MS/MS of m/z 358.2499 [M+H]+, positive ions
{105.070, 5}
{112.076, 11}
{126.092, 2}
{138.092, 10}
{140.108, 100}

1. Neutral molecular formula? C21H31N3O2
2. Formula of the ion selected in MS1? C21H32N3O2+
3. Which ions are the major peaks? 140.108 C8H14NO+; 138.092 C8H12NO+; 112.076 C6H10NO+; 105.070 C8H9+
4. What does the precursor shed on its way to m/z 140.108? C13H18N2O
5. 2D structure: O=C(NCc1cccc(CN2CCCC2)c1)C1(N2CCOCC2)CCC1
6. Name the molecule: 1-(morpholin-4-yl)-N-({3-[(pyrrolidin-1-yl)methyl]phenyl}methyl)cyclobutane-1-carboxamide
7. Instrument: Bruker timsTOF Pro 2
8. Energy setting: 40 eV
9. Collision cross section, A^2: 182.2
